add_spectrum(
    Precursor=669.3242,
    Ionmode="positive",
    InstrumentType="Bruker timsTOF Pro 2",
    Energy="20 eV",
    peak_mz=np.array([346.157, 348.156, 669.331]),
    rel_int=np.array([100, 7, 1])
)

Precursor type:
[2M+Na]+
Proposed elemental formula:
C16H25N3O2S
